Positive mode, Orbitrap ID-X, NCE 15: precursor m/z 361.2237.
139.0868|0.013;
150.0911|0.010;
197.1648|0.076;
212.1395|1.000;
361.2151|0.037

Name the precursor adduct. [M+H]+. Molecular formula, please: C19H28N4O3. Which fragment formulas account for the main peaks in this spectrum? 212.1395 C10H18N3O2+. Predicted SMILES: COc1cccc2c1CN(C(=O)NC1CCN(CC(=O)N(C)C)CC1)C2.
